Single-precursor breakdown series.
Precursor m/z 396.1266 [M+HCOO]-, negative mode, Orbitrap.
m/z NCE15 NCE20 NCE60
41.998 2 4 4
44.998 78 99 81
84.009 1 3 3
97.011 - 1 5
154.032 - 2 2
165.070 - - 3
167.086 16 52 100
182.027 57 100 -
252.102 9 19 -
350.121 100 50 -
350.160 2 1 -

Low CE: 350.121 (C21H20NO2S-) most intense. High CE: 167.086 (C13H11-) most intense.
For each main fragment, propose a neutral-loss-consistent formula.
350.121 C21H20NO2S-; 252.102 C16H14NO2-; 182.027 C8H8NO2S-; 167.086 C13H11-
Which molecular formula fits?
C21H21NO2S
Annotated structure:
Cc1ccsc1C(O)CNC(=O)C(c1ccccc1)c1ccccc1
